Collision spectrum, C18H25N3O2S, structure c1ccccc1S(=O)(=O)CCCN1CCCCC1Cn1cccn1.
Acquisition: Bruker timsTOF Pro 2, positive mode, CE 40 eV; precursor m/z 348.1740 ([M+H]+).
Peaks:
77.0399: 127; 96.0816: 32; 97.0895: 25; 110.0973: 39; 125.0062: 106
138.1283: 154; 141.0011: 457; 183.0479: 1000; 212.0742: 34; 226.0902: 140
238.0897: 24; 266.1213: 37; 280.1371: 548
CCS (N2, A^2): 176.8
